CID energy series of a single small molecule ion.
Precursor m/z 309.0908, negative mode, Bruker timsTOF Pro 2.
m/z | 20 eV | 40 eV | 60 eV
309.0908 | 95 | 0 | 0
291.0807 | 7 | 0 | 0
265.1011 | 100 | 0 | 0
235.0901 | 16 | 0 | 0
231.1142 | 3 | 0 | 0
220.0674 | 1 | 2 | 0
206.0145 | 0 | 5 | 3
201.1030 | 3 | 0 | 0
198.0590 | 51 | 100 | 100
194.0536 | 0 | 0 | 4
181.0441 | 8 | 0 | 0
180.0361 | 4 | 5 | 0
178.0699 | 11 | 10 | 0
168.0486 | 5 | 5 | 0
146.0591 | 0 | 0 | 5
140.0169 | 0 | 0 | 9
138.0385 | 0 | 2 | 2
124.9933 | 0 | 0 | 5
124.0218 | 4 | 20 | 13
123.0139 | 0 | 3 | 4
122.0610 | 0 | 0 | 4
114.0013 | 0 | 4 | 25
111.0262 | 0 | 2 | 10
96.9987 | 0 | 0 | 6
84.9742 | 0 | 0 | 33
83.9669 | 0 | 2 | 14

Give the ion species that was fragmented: [M-H]-
Main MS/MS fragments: 265.1011 C13H17N2O2S-; 235.0901 C12H15N2OS-; 124.0218 C6H6NS-; 114.0013 C4H4NOS-
Top-ranked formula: C14H18N2O4S
In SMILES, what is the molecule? s1cc(C(=O)N(CC(=O)O)C2CCOCC2)nc1C1CC1
